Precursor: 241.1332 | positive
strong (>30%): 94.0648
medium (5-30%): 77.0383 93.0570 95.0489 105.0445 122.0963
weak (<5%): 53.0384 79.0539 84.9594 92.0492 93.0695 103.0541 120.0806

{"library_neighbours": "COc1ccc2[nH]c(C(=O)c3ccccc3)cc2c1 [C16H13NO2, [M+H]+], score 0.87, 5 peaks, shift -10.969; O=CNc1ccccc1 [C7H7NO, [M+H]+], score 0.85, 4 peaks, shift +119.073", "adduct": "[M+H]+", "candidate_formulas": "C7H20N4O3S (+1.3 ppm), C15H16N2O (-1.4 ppm), C7H18ClFN6 (-2.6 ppm); 4 CHNOPSFCl formulas within 5 ppm", "formula": "C15H16N2O", "precursor_ion": "C15H17N2O+", "diagnostic_ions": "77.0383 = phenyl", "rdbe": "9", "name": "INH14", "smiles": "CCc1ccc(NC(=O)Nc2ccccc2)cc1", "instrument": "Orbitrap ID-X", "collision_energy": "NCE 60%"}
